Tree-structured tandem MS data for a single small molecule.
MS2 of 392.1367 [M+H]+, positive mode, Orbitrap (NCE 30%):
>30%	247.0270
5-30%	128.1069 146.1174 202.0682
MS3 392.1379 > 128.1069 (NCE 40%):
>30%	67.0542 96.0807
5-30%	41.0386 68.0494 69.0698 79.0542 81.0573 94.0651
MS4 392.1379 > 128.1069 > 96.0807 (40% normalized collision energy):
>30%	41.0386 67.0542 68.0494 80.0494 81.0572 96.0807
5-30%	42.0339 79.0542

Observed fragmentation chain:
C19H23ClN3O4+ -(C12H9ClN2O3)-> C7H14NO+ -(CH4O)-> C6H10N+
1. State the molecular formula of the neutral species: C19H22ClN3O4
2. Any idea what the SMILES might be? COCC1(O)CCN(C(=O)Nc2ccnc(Oc3ccccc3Cl)c2)CC1
